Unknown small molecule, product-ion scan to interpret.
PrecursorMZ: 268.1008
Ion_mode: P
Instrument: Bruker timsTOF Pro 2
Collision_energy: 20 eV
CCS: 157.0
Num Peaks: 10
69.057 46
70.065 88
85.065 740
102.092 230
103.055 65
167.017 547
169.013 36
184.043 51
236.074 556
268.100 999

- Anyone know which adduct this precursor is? [M+H]+
- Assigned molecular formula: C13H17NO3S
- SMILES: COC1CC(NC2CS(=O)(=O)c3ccccc32)C1
